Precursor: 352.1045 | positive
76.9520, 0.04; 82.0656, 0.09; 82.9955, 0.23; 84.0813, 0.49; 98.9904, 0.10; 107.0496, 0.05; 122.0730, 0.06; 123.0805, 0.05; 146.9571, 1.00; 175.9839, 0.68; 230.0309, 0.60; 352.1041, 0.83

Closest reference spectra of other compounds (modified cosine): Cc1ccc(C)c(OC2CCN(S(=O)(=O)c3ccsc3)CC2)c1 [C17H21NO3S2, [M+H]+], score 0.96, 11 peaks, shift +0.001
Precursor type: [M+H]+
Which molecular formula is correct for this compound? C17H21NO3S2
DBE: 8
Connectivity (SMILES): c1(OC2CCN(S(=O)(=O)c3ccsc3)CC2)ccc(C)c(C)c1
Instrument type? Bruker timsTOF Pro 2
CE: 20/40/60 eV combined
CCS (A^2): 184.3
